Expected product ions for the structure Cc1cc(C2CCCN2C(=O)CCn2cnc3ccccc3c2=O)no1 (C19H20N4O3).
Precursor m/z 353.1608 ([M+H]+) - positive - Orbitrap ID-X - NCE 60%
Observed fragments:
- ABUNDANT [above 30% of base peak]: 55.018 [C3H3O+]; 70.065 [C4H8N+]; 147.055 [C8H7N2O+]
- LESS ABUNDANT [5-30%]: 153.102 [C8H13N2O+]
- LOW ABUNDANCE [below 5%]: 93.057 [C6H7N+]; 94.065 [C6H8N+]; 110.096 [C7H12N+]; 136.076 [C8H10NO+]
